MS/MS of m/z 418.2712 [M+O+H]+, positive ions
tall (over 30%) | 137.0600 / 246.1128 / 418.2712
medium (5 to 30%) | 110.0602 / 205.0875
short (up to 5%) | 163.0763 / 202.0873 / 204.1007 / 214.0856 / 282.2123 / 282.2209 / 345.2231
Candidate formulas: C23H35N3O3 (+2.9 ppm), C21H37F2N3S (+3.4 ppm), C20H39ClF3NO (+4.4 ppm), C12H35N9O6 (-5.0 ppm), C21H34F3N3O (+9.0 ppm); 31 CHNOPSFCl formulas within 10 ppm. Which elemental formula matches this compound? C23H35N3O3. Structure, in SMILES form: COc1cc(CNC2CC(C)(C)NC(C)(C)C2)ccc1OCc1c(C)noc1C. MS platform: Bruker timsTOF Pro 2. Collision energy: 20 eV. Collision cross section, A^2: 187.6.
